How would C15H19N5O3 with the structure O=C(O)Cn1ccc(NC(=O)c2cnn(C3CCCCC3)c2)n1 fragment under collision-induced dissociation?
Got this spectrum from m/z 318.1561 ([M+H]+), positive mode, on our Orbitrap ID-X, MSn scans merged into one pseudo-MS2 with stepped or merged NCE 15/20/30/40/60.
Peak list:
5–30 %	300.1456	236.0779	151.1229	96.0554
> 30 %	318.1560	218.0673	95.0236	69.0445
